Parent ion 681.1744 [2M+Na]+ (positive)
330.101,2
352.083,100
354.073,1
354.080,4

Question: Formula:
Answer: C14H19NO6S
Question: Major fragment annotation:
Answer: 352.083 C14H19NNaO6S+
Question: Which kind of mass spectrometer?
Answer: Bruker timsTOF Pro 2
Question: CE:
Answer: 20 eV
Question: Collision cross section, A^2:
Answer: 257.7
